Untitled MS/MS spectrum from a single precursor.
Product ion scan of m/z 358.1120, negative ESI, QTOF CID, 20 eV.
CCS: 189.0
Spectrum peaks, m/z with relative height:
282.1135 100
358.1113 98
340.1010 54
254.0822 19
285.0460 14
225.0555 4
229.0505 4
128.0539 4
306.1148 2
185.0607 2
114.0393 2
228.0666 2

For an [M-H]- ion, the uncharged species has mass 358.1120 + 1.0073 = 359.1193 Da.
formula_candidates=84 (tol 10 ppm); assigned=C19H21NO4S; error=+0.4 ppm; rdbe=10
Explaining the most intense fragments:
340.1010 C19H18NO3S-, loss of water (H2O)
285.0460 C15H11NO3S-, loss of C4H9O
282.1135 C17H16NO3-, loss of C2H4OS
254.0822 C15H12NO3-, loss of C4H8OS
225.0555 C14H9O3-, loss of C5H11NOS
128.0539 C6H10NS-, loss of C13H10O4
These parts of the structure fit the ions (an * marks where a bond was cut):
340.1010 *c1ccc(Oc2ccccc2)cc1C(=O)N1CCS(=O)C(C)(C)C1
282.1135 *N(CC(*)(C)C)C(=O)c1cc(Oc2ccccc2)ccc1O
Final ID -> c1c(Oc2ccccc2)ccc(O)c1C(=O)N1CCS(=O)C(C)(C)C1 | C19H21NO4S
